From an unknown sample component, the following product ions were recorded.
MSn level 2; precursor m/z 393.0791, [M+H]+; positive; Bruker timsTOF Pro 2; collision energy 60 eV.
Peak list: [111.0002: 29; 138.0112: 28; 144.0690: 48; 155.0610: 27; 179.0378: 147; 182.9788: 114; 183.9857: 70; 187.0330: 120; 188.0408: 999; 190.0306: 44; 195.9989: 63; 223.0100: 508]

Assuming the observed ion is [M+H]+, M is 393.0791 - 1.0073 = 392.0718 Da.
Formula: C17H17ClN4O3S, +2.1 ppm, RDBE 11 (one of 209 candidates at 10 ppm).
Identify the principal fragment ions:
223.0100 C10H8ClN2S+, loss of C7H10N2O3
188.0408 C10H8N2S+, loss of C7H10ClN2O3
187.0330 C10H7N2S+, loss of C7H11ClN2O3
Fragmentation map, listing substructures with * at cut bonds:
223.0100 *Cc1csc(N(*)c2ccc(Cl)cc2)n1
Conclusion: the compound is CC(=O)N(c1ccc(Cl)cc1)c1nc(Cn2c(C(C)C)noc2=O)cs1, formula C17H17ClN4O3S.
